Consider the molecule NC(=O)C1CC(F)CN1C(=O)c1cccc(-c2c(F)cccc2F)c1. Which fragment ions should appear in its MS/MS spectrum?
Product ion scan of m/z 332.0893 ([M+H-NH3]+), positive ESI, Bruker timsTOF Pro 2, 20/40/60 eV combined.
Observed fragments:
low (<5%) at m/z 304.0944 [C17H13F3NO+].
mid (5-30%) at m/z 169.0454.
high (>30%) at m/z 188.0437 [C12H6F2+]; 189.0514 [C12H7F2+]; 217.0464 [C13H7F2O+].
CCS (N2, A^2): 171.7
